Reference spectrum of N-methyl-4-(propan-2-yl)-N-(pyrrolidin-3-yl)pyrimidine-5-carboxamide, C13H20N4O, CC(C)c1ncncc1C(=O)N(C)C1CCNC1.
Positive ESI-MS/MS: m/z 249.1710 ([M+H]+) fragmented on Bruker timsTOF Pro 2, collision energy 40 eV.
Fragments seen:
77.040 8
94.066 10 C6H8N+
104.050 27 C7H6N+
119.061 8 C7H7N2+
121.077 29 C7H9N2+
122.061 5
131.061 67 C8H7N2+
149.072 100 C8H9N2O+
Collision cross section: 163.6
